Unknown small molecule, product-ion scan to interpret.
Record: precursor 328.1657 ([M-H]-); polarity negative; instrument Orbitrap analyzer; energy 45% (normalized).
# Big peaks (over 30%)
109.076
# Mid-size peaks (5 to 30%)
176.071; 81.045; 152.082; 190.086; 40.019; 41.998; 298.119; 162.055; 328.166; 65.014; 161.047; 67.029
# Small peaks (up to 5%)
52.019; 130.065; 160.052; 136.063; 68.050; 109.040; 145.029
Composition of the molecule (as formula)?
C18H23N3O3
Propose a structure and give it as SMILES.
COc1cc2c(cc1OC)C(NC(=O)c1cc(C(C)C)[nH]n1)CC2
